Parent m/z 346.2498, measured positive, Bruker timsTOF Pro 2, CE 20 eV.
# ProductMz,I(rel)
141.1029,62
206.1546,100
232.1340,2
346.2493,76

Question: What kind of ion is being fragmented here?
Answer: [M+H]+
Question: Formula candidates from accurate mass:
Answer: C13H31N9S (+0.6 ppm), C20H31N3O2 (+2.6 ppm), C15H32ClN7 (+5.1 ppm), C15H31F4N3O (+6.4 ppm), C17H35N3O2S (-7.2 ppm); 14 CHNOPSFCl formulas within 10 ppm
Question: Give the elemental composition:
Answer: C20H31N3O2
Question: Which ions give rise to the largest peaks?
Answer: 206.1546 C13H20NO+; 141.1029 C7H13N2O+
Question: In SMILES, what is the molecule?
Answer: COc1ccccc1CC1CCN(C(=O)NC2CCN(C)CC2)CC1
